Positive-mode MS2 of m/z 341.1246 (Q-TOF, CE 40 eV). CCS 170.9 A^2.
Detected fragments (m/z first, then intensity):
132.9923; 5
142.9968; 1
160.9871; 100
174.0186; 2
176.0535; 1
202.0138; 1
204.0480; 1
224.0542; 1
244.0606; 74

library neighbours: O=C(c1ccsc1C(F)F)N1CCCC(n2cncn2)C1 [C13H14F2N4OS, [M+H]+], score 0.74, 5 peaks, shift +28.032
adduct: [M+H]+
neutral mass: 340.1169
formula: C15H18F2N4OS
smiles: Cc1nc(C)n(CC2CCCN2C(=O)c2ccsc2C(F)F)n1
